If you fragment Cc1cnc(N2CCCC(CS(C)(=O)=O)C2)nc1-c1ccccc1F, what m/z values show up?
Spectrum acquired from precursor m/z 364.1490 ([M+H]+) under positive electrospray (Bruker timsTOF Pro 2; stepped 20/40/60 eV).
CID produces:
strong (>30%): 364.150 [C18H23FN3O2S+]
medium (5-30%): 270.141 [C16H17FN3+] 256.125 [C15H15FN3+] 242.110 [C14H13FN3+] 230.110 [C13H13FN3+] 228.095 [C13H11FN3+] 216.094 [C12H11FN3+] 202.089
Ion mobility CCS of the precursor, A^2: 184.6
